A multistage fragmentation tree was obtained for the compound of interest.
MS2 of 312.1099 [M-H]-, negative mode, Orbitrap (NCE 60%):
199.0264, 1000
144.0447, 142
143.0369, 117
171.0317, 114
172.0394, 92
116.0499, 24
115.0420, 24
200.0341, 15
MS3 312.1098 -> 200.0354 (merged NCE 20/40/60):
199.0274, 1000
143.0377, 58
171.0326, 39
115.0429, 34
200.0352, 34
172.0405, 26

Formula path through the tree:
C15H14N5O3- -(C4H8N4)-> C11H6NO3-
FORMULA	C15H15N5O3
SMILES	CCCCn1c(=O)c(C(=O)c2nn[nH]n2)c(O)c2ccccc21
